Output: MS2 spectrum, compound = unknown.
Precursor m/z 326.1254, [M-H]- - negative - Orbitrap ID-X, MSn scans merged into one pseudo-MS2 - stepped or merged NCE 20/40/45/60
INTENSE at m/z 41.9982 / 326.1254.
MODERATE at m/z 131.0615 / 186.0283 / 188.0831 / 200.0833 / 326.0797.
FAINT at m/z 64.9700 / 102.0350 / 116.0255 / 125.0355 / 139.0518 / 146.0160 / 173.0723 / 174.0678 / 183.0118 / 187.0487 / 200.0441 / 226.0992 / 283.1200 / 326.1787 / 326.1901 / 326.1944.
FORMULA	C16H17N5O3
SMILES	c12cc(C(=O)N3CCC4(C3)NC(=O)N(C)C4=O)ccc1n(C)cn2
